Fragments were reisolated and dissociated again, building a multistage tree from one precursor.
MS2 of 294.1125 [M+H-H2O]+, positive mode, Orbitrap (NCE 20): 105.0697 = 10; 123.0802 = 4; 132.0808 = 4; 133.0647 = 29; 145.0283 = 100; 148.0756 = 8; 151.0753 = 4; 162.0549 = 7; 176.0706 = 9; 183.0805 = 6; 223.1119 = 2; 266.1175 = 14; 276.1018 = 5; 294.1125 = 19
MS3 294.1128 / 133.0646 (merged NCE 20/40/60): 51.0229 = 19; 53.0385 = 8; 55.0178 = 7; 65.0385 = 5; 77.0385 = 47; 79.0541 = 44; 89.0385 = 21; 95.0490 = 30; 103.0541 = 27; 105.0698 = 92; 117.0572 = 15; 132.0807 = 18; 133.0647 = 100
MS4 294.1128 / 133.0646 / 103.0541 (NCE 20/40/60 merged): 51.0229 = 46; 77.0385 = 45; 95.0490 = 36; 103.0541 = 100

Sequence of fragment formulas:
C18H16NO3+, minus C9H7NO2 gives C9H9O+, minus CH2O gives C8H7+
Based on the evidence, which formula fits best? C18H17NO4. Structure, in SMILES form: O=C(NCC(O)(c1ccco1)C1CC1)c1cc2ccccc2o1.
